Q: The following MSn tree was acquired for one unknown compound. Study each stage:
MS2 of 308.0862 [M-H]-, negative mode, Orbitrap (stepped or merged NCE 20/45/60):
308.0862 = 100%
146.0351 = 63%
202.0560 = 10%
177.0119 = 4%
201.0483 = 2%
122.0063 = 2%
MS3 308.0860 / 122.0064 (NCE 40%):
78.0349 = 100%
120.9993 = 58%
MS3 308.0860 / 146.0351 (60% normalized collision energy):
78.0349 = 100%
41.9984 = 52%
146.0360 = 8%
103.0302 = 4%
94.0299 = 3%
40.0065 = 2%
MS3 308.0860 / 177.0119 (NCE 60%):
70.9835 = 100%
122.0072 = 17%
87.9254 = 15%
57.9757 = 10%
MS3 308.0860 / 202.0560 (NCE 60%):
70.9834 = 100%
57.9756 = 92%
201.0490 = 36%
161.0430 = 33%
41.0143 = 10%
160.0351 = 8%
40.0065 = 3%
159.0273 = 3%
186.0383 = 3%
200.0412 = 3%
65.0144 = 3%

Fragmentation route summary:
C17H14N3OS-, minus C6H4NO gives C11H10N2S-
Q: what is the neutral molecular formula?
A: C17H15N3OS
Q: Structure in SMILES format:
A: Cc1ccc(-c2csc(NC(=O)c3ccncc3)n2)cc1C
